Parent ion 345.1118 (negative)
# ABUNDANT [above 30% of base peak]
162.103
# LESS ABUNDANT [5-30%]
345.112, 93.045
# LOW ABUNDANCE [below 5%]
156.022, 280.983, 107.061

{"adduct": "[M-H]-", "candidate_formulas": "C16H27O2PS2 (+0.2 ppm), C11H20F2N2O8 (+0.9 ppm), C17H19ClN4O2 (-1.7 ppm), C10H16ClFN10O (+2.8 ppm), C14H28ClFO2S2 (-3.6 ppm); 46 CHNOPSFCl formulas within 5 ppm", "formula": "C17H19ClN4O2", "fragments": "162.103 C9H12N3-, 156.022 C7H7ClNO-, 93.045 C5H5N2-", "groups": "methoxy, urea, benzene ring, pyridine, piperazine, aryl chloride", "smiles": "c1cnccc1N1CCN(C(=O)Nc2ccc(Cl)c(OC)c2)CC1", "instrument": "Orbitrap ID-X", "collision_energy": "merged NCE 20/30/60"}
